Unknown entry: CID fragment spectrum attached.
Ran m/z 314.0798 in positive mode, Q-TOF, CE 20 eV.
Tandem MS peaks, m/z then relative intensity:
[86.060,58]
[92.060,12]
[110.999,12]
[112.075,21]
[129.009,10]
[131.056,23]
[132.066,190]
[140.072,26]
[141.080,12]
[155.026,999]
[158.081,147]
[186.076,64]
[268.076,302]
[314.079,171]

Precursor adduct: [M+H]+. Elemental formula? C14H16ClNO5. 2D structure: CC(Oc1ccccc1Cl)C(=O)N1CCOCC1C(=O)O. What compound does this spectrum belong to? 4-[2-(2-chlorophenoxy)propanoyl]morpholine-3-carboxylic acid.
